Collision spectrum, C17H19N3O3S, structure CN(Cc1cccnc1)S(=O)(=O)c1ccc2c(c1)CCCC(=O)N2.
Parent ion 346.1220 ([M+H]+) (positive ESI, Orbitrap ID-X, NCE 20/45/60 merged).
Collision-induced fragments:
44.0493:45 [C2H6N+]; 68.0491:24 [C4H6N+]; 79.0413:400 [C5H5N+]; 80.0491:95 [C5H6N+]; 92.0490:86 [C6H6N+]; 93.0569:680 [C6H7N+]; 94.0647:399 [C6H8N+]; 104.0491:22 [C7H6N+]; 107.0600:1000 [C6H7N2+]; 121.0756:731 [C7H9N2+]; 122.0833:474 [C7H10N2+]; 346.1216:935 [C17H20N3O3S+]
